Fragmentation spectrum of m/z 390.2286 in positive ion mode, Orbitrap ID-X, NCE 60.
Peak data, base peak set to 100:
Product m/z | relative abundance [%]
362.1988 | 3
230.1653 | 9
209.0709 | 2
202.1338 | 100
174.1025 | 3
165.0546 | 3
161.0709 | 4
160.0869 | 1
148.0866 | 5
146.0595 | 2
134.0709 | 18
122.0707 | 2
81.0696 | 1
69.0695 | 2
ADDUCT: [M+H]+
FORMULA: C23H27N5O
SMILES: Cc1nc2ccccc2c(=O)n1CC1CCN(c2cc(C3CCC3)ncn2)CC1
